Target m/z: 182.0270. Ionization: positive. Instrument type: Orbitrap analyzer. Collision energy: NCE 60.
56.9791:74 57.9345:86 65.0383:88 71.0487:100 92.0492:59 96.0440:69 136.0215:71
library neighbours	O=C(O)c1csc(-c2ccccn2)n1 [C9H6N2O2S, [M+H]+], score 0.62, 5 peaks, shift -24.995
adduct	[M+H-H2O]+
candidate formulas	C8H9NO3S (-0.1 ppm), C6H11F2NS2 (+1.0 ppm), C6H3F2N5O (-1.4 ppm), C9H2FN5 (+4.3 ppm), C8H7ClFN3 (-4.8 ppm)
formula	C8H9NO3S
fragments	136.0215 C7H6NS+, 71.0487 C4H7O+
rdbe	5
smiles	O=C(O)c1csc(C2CCCO2)n1
